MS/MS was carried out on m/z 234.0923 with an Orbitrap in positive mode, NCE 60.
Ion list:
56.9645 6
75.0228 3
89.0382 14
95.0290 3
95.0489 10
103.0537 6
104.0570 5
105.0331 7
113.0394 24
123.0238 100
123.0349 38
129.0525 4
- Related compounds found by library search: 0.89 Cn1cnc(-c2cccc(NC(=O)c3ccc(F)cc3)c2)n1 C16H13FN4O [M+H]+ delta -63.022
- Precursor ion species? [M+H-H2O]+
- Formulas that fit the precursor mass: C13H14FNO3 (-0.7 ppm), C9H13N7S (+1.1 ppm), C7H15FN5O2P (+3.4 ppm); 9 CHNOPSFCl formulas within 5 ppm
- Formula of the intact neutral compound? C13H14FNO3
- Top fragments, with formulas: 123.0238 C7H4FO+; 105.0331 C7H5O+; 95.0489 C6H7O+; 95.0290 C6H4F+; 89.0382 C7H5+; 75.0228 C6H3+
- rdbe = 7
- Report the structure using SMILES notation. O=C(c1ccccc1F)N1CCCC(C(=O)O)C1
